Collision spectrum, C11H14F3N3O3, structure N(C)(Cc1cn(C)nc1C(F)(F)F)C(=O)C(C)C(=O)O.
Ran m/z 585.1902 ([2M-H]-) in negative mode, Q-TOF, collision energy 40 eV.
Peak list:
149.033 = 8 C5H4F3N2-
151.068 = 3
171.074 = 3
178.060 = 3 C6H7F3N3-
191.080 = 52
248.102 = 100 C10H13F3N3O-
Collision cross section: 220.3
